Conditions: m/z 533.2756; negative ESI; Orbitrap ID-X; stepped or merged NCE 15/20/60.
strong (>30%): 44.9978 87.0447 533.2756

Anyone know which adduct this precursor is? [M+HCOO]-. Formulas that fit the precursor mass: C28H40O7 (0.0 ppm), C21H46ClN2O6P (-1.6 ppm), C22H45ClO9 (+4.5 ppm), C26H39F3O5 (+5.0 ppm); 76 CHNOPSFCl formulas within 5 ppm. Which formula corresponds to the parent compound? C28H40O7. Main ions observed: 87.0447 C4H7O2-, 44.9978 CHO2-. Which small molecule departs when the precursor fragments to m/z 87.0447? C25H34O7. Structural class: Steroids and steroid derivatives / Pregnane steroids. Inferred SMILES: CCCC(=O)OC1(C(=O)COC(=O)CC)CCC2C3CCC4=CC(=O)CCC4(C)C3C(O)CC21C. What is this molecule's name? Hydrocortisone buteprate.
